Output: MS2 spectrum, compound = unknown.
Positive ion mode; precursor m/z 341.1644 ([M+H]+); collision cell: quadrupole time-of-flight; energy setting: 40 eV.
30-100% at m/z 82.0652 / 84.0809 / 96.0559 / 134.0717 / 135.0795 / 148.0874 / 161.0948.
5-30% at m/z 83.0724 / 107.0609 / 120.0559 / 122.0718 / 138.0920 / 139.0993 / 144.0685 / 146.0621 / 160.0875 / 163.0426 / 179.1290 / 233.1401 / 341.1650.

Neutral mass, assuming [M+H]+: 341.1644 - 1.0073 = 340.1571 Da.
44 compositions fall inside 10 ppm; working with C15H24N4O3S (+0.6 ppm; RDBE 6).
Major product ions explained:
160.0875 C9H10N3+, loss of C6H15NO3S
148.0874 C8H10N3+, loss of C7H15NO3S
138.0920 C8H12NO+, loss of C7H13N3O2S
134.0717 C7H8N3+, loss of C8H17NO3S
120.0559 C6H6N3+, loss of C9H19NO3S
96.0559 C4H6N3+, loss of C11H19NO3S
84.0809 C5H10N+, loss of C10H15N3O3S; tetrahydropyridinium (piperidine type)
83.0724 C5H9N+, loss of C10H16N3O3S
82.0652 C5H8N+, loss of C10H17N3O3S
Fragment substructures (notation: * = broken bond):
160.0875 *CCC(CC*)Nc1cccnn1
138.0920 *C1CCN(C(=O)C(*)C)CC1
96.0559 *Nc1cccnn1
84.0809 *C1CCN(*)CC1
Verdict: CCCS(=O)(=O)C(C)C(=O)N1CCC(Nc2cccnn2)CC1 (formula C15H24N4O3S).
